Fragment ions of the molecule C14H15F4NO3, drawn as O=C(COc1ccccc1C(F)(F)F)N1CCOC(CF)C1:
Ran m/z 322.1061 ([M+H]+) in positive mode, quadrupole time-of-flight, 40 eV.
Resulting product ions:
{"m_z": [90.072, 99.069, 109.046, 118.067, 130.067, 132.046, 132.083, 160.077, 208.077, 274.105, 302.100],
 "i": [3, 6, 3, 18, 5, 4, 100, 7, 8, 10, 6]}
